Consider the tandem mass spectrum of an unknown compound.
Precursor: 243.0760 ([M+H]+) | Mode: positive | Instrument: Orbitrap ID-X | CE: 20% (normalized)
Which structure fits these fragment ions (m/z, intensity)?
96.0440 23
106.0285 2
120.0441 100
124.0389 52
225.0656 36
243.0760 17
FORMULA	C13H10N2O3
SMILES	O=C(O)c1ccc(NC(=O)c2ccccn2)cc1
NAME	4-(pyridine-2-amido)benzoic acid
